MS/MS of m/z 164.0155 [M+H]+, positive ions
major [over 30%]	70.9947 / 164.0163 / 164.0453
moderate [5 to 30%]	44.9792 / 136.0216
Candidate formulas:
C5H3F2NO3 (+0.8 ppm)
Assigned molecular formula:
C5H3F2NO3
Which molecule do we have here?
4-(difluoromethyl)-1,3-oxazole-5-carboxylic acid
Structure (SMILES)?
O=C(O)c1ocnc1C(F)F
Instrument:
Orbitrap ID-X
Which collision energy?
NCE 20
